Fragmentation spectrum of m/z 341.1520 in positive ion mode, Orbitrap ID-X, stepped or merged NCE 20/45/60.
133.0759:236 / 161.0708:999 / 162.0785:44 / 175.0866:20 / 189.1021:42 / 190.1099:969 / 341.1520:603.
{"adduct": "[M+H]+", "formula": "C16H24N2O4S", "precursor_ion": "C16H25N2O4S+", "rdbe": "6", "smiles": "CCN1C(=O)CCc2cc(NS(=O)(=O)CCOC(C)C)ccc21"}
